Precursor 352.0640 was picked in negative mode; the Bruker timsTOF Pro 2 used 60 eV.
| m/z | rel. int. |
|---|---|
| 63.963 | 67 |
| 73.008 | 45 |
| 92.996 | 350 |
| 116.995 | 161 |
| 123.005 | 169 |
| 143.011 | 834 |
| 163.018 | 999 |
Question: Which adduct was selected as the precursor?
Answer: [M-H]-
Question: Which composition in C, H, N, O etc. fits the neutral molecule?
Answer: C14H15F4NO3S
Question: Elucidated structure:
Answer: O=C(NCC1CCS(=O)(=O)CC1)c1ccc(F)c(C(F)(F)F)c1
